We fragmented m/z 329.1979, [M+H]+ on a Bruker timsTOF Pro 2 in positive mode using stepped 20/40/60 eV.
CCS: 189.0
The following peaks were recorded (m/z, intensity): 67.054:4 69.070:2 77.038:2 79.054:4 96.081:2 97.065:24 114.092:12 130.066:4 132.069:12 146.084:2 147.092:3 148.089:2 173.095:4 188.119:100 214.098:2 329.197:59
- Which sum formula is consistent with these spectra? C18H24N4O2
- Putative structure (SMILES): Cc1cc(C)n(-c2cccc(NC(=O)C(N)C3CCOCC3)c2)n1
